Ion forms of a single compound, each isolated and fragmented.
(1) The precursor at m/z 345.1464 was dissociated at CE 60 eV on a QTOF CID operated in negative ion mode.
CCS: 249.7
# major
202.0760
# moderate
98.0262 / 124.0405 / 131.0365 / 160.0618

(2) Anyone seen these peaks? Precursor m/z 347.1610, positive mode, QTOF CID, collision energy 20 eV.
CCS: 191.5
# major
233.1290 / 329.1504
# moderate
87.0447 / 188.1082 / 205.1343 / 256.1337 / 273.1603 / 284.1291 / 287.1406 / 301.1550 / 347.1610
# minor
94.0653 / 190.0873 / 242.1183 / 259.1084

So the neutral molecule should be 346.1537 from 345.1464 as [M-H]-; 346.1537 from 347.1610 as [M+H]+.
Which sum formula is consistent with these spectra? C18H22N2O5. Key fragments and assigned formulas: from the [M-H]- precursor, 202.0760 C11H10N2O2-, 124.0405 C6H6NO2-, 98.0262 C4H4NO2-. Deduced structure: CC(C)(C(=O)O)C(=O)Nc1ccc(C2(CC)CCC(=O)NC2=O)cc1.
